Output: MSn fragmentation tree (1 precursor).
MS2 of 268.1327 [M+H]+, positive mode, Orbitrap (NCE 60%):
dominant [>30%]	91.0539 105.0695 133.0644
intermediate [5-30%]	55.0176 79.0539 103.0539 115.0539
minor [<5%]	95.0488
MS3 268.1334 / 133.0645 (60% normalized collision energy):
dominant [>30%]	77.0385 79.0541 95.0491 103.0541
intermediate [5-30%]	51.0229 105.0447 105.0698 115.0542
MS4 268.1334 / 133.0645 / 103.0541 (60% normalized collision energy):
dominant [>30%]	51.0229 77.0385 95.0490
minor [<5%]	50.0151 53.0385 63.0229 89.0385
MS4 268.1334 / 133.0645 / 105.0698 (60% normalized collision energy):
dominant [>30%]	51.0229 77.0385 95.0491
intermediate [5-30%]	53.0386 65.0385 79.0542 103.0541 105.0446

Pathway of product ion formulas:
C17H18NO2+, minus C8H9NO gives C9H9O+, minus CH2O gives C8H7+
C17H18NO2+, minus C8H9NO gives C9H9O+, minus CO gives C8H9+
Question: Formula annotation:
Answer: C17H17NO2
Question: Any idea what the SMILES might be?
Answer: O=C(NCc1ccccc1)C1OCCc2ccccc21
Question: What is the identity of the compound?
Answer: N-benzyl-3,4-dihydro-1H-isochromene-1-carboxamide
